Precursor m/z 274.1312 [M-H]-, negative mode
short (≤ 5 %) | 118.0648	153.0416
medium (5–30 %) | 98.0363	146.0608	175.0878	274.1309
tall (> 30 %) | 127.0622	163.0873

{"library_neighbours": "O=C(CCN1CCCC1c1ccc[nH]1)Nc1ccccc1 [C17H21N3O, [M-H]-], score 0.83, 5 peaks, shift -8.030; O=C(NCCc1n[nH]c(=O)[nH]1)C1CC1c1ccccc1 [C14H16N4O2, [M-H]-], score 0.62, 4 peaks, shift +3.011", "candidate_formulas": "C13H17N5O2 (+0.9 ppm), C10H21ClF3N3 (+3.1 ppm), C7H19F2N5O4 (-7.4 ppm); 12 CHNOPSFCl formulas within 10 ppm", "formula": "C13H17N5O2", "fragments": "163.0873 C9H11N2O-, 127.0622 C4H7N4O-, 98.0363 C3H4N3O-", "smiles": "CC(NC(=O)NCc1n[nH]c(=O)n1C)c1ccccc1", "instrument": "Bruker timsTOF Pro 2", "collision_energy": "20 eV", "ccs": "166.9"}
